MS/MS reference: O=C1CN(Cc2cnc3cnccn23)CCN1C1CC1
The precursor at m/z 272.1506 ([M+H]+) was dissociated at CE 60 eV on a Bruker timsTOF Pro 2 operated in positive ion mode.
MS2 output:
picco 132.0561: 74 | picco 125.1079: 7 | picco 120.0561: 100 | picco 106.0406: 5 | picco 105.0453: 7 | picco 97.0886: 4 | picco 97.0766: 6 | picco 96.0812: 16 | picco 94.0653: 3 | picco 93.0452: 26
picco 85.0769: 8 | picco 84.0817: 10 | picco 82.0658: 12 | picco 81.0577: 2 | picco 80.0504: 3 | picco 79.0299: 23 | picco 78.0347: 4 | picco 70.0659: 2 | picco 66.0345: 2
